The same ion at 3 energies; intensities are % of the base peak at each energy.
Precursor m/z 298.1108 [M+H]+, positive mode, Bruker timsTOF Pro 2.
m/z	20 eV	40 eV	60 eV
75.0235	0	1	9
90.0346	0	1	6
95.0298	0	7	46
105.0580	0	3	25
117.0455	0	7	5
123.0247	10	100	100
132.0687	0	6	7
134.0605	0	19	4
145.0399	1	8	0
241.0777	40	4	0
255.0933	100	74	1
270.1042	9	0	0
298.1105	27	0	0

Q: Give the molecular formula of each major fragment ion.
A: 123.0247 C7H4FO+; 95.0298 C6H4F+
Q: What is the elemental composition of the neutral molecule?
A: C15H12FN5O
Q: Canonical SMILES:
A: Cn1nnnc1-c1cccc(NC(=O)c2ccccc2F)c1
